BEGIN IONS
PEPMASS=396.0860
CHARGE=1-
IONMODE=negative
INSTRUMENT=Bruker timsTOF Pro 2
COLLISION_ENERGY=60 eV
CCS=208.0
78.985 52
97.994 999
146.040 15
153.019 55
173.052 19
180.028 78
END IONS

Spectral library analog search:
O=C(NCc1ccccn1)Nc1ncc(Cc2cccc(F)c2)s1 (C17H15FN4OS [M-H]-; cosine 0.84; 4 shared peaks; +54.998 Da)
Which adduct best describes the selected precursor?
[M-H]-
Formulas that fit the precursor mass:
C17H20FN3O3S2 (+0.7 ppm), C18H21FNO4PS (+5.0 ppm), C12H26F2NO5PS2 (-6.4 ppm); 176 CHNOPSFCl formulas within 10 ppm
Proposed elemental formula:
C17H20FN3O3S2
Write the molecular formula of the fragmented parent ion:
C17H19FN3O3S2-
Output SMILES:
CS(=O)(=O)CC1CCCN1C(=O)Nc1ncc(Cc2ccc(F)cc2)s1
